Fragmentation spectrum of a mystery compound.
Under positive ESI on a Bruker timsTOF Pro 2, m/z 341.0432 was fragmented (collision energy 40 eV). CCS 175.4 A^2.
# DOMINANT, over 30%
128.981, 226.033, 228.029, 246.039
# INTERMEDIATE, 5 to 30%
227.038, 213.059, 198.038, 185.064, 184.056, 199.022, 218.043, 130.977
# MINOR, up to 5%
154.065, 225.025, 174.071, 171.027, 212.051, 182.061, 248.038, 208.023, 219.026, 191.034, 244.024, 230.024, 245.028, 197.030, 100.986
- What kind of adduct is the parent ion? [M+H]+
- Neutral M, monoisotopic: 340.0352
- Which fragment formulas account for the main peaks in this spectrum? 228.029 C13H7FNS+, 226.033 C13H8NOS+, 128.981 C5H2FOS+
- Which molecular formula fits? C14H13FN2O3S2
- What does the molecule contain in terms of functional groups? amide; sulfonamide; benzene ring; thiophene; aryl fluoride
- Structure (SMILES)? O=C(c1sccc1F)N1CCc2ccc(S(=O)(=O)NC)cc21
